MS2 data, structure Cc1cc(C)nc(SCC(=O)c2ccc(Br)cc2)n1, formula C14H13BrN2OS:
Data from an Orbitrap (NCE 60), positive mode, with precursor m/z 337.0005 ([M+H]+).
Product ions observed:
High (over 30%): 182.9439 [C7H4BrO+]
Mid (5 to 30%): 82.0647	94.0409	108.0678 [C6H8N2+]	118.0409 [C8H6O+]	140.0399 [C6H8N2S+]	153.0477 [C7H9N2S+]	154.0554 [C7H10N2S+]	168.9645 [C7H6Br+]	172.9595
Low (up to 5%): 73.0393	94.0647	109.0756 [C6H9N2+]	125.0705	134.0181 [C8H6S+]	149.0706	196.0992	239.0638 [C14H11N2S+]	240.0714 [C14H12N2S+]	318.9900 [C14H12BrN2S+]
